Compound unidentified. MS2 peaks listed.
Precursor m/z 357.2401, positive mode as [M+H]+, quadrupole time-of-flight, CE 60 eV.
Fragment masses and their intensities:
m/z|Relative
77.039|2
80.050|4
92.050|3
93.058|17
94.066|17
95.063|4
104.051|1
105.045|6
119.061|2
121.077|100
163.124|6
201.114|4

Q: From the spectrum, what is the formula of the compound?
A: C19H28N6O
Q: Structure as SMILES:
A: c1(C2NC(=O)CCC2NCc2ccc(N(C)C(C)C)nc2)cnn(C)c1
